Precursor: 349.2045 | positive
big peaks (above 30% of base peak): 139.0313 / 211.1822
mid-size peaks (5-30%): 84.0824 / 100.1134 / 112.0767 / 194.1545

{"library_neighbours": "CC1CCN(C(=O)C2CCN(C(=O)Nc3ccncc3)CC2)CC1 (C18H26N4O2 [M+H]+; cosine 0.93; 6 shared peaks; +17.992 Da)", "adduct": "[M+H]+", "candidate_formulas": "C17H32O5S (+0.5 ppm), C11H25FN10S (+1.1 ppm), C18H25FN4O2 (+3.1 ppm), C18H33FOS2 (+4.4 ppm); 31 CHNOPSFCl formulas within 10 ppm", "formula": "C18H25FN4O2", "fragments": "211.1822 C12H23N2O+, 139.0313 C6H4FN2O+, 100.1134 C6H14N+", "diagnostic_ions": "84.0824 = tetrahydropyridinium (piperidine type)", "smiles": "O=C(Nc1ccncc1F)N1CCC(C(=O)N2CCC(C)CC2)CC1", "instrument": "Bruker timsTOF Pro 2", "collision_energy": "20/40/60 eV combined", "ccs": "187.2"}
